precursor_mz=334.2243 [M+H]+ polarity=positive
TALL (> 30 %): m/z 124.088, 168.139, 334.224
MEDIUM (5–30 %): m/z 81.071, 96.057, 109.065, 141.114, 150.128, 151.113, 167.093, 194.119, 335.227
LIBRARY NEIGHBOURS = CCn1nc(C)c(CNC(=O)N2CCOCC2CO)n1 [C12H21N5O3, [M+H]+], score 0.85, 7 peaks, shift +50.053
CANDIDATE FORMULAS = C17H27N5O2 (+1.6 ppm), C14H28FN5O3 (-1.8 ppm), C12H25F2N9 (-9.2 ppm), C17H32FNO2S (+9.7 ppm), C14H28F5N3 (-9.9 ppm); 13 CHNOPSFCl formulas within 10 ppm
FORMULA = C17H27N5O2
GROUPS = urea
SMILES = CCn1nc(C)c(CNC(=O)N2CC3(CCC3)C2C2CCCO2)n1
INSTRUMENT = Bruker timsTOF Pro 2
COLLISION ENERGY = stepped 20/40/60 eV
CCS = 183.2
